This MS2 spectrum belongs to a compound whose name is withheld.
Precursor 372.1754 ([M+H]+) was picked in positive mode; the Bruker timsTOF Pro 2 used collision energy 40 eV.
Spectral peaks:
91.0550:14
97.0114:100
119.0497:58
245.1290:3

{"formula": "C20H25N3O2S", "smiles": "Cc1ccc(C(=O)N2CCC(NC(=O)N(C)Cc3cccs3)CC2)cc1"}
